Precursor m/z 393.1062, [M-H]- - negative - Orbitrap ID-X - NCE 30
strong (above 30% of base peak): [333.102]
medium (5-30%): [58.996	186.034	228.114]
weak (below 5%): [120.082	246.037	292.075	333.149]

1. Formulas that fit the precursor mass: C17H22N4O3S2 (+0.4 ppm), C16H22Cl2F2N4O (-1.0 ppm), C12H22F3N2O7P (+4.6 ppm); 94 CHNOPSFCl formulas within 5 ppm
2. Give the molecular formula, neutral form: C17H22N4O3S2
3. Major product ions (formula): 333.102 C15H17N4O3S-; 228.114 C13H14N3O-; 58.996 C2H3S-
4. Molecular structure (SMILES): Cc1cc(C)cc(NC(=O)c2cn(C)nc2S(=O)(=O)N2CCSCC2)c1
5. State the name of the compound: N-(3,5-DIMETHYLPHENYL)-1-METHYL-3-(THIOMORPHOLINE-4-SULFONYL)-1H-PYRAZOLE-4-CARBOXAMIDE
